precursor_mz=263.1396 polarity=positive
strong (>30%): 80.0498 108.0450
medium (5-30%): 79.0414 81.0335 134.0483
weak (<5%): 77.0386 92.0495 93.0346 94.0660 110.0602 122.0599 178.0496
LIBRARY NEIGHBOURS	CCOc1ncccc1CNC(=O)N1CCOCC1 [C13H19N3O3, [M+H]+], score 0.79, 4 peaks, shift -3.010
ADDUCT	[M+H]+
FORMULA	C14H18N2O3
SMILES	CC(=O)Nc1ccc(O)c(C(=O)N(C)CC2CC2)c1
INSTRUMENT	Bruker timsTOF Pro 2
COLLISION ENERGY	60 eV
CCS	160.4
